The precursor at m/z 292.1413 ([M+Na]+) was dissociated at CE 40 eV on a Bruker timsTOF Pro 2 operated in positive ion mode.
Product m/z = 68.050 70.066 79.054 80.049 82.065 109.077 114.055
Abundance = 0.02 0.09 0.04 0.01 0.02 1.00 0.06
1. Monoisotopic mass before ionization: 269.1528
2. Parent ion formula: C16H19N3NaO+
3. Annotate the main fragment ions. 109.077 C6H9N2+; 79.054 C6H7+; 70.066 C4H8N+
4. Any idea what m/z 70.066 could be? C4H8N+
5. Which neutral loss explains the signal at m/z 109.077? C10H10NNaO
6. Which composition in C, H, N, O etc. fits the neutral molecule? C16H19N3O
7. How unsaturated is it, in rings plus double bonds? 9
8. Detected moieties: phenol; tertiary amine; aniline nitrogen; benzene ring; pyridine; piperazine
9. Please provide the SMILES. Oc1ccccc1N1CCN(Cc2cccnc2)CC1
